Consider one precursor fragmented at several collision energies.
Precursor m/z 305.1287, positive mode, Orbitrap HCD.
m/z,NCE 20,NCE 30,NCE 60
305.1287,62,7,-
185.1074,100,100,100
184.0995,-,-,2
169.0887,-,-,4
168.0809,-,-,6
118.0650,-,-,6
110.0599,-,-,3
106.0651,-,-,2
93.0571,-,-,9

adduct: [M+H]+
fragments: 185.1074 C12H13N2+
formula: C19H16N2O2
smiles: O=C(Nc1ccc(Cc2ccncc2)cc1)c1ccccc1O
